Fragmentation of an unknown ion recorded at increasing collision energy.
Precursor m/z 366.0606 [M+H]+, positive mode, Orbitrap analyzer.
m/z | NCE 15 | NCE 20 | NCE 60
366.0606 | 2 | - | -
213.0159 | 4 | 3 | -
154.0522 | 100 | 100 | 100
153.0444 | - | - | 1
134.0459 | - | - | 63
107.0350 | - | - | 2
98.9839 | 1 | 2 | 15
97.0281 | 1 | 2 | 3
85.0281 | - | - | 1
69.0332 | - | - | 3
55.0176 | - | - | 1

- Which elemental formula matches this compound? C10H13FN5O7P
- What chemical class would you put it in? Purine nucleotides / Purine ribonucleotides
- Annotation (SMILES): Nc1nc(F)nc2c1ncn2C1OC(COP(=O)(O)O)C(O)C1O
- Which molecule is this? fludarabine phosphate
